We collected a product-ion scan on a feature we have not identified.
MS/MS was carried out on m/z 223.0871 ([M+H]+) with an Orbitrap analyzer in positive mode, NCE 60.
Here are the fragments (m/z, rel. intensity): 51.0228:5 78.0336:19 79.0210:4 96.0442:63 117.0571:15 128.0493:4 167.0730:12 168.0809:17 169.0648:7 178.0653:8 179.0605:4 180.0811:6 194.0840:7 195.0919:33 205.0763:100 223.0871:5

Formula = C14H10N2O
Class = Organoheterocyclic compounds > Indoles and derivatives > Indolines
Smiles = O=C1Nc2ccccc2C1=Cc1ccccn1
